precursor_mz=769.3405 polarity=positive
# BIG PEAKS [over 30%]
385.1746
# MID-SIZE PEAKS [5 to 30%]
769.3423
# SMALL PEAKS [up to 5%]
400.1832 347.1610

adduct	[2M+H]+
neutral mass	384.1661
formula	C19H23F3N2O3
rdbe	8
instrument	Bruker timsTOF Pro 2
collision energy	20 eV
ccs	252.1
